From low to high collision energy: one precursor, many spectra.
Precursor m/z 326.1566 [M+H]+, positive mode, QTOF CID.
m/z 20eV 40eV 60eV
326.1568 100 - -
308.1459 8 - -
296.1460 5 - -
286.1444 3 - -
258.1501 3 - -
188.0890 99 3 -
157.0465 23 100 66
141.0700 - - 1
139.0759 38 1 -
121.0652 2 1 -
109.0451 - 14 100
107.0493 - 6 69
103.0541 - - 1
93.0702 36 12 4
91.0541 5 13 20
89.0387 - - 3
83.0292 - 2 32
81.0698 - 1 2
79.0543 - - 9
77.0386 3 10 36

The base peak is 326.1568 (C17H22F2NO3+) when the collision energy is low and 109.0451 (C7H6F+) when it is high.
fragments	188.0890 C9H12F2NO+; 157.0465 C8H7F2O+; 109.0451 C7H6F+; 107.0493 C7H7O+; 93.0702 C7H9+; 91.0541 C7H7+; 77.0386 C6H5+
formula	C17H21F2NO3
name	N-{[3-(difluoromethoxy)phenyl]methyl}-N-methyl-6-oxaspiro[2.5]octane-1-carboxamide
smiles	CN(Cc1cccc(OC(F)F)c1)C(=O)C1CC12CCOCC2
